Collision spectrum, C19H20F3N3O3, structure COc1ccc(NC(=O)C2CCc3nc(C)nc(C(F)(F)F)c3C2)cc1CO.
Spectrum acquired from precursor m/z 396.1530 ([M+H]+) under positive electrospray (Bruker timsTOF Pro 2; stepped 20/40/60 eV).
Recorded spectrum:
#1 106.0657:11%
#2 136.0764:19%
#3 195.0738:9%
#4 213.0648:12%
#5 215.0801:98%
#6 348.1337:8%
#7 378.1439:100%
#8 396.1536:57%
